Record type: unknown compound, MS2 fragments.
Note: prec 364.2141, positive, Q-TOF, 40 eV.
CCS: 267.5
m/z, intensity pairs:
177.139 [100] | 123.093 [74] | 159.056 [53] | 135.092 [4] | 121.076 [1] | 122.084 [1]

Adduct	[M+H]+
Formula	C21H25N5O
Smiles	Cn1nc(C(=O)N2CC(C)(C)C2c2nccn2CC2CC2)c2ccccc21
